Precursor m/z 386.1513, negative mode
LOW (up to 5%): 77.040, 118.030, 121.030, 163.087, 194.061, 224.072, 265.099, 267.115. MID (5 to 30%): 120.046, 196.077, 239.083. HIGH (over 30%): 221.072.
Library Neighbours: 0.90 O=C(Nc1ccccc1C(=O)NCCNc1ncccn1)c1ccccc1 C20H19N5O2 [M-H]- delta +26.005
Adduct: [M-H]-
Neutral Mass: 387.1583
Formula: C23H21N3O3
Precursor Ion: C23H20N3O3-
Smiles: O=C(NCCNC(=O)c1ccccc1NC(=O)c1ccccc1)c1ccccc1
Instrument: Bruker timsTOF Pro 2
Collision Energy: 40 eV
Ccs: 197.1
